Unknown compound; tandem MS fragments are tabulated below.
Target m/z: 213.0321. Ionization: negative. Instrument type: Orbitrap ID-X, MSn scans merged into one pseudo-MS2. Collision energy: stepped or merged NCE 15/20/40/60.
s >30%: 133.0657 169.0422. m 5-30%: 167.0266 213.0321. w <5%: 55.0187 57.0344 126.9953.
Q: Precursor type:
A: [M-H]-
Q: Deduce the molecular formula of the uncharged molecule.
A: C10H11ClO3
Q: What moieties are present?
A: carboxylic acid; alcohol; benzene ring; aryl chloride
Q: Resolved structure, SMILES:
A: CCC(O)(C(=O)O)c1cccc(Cl)c1
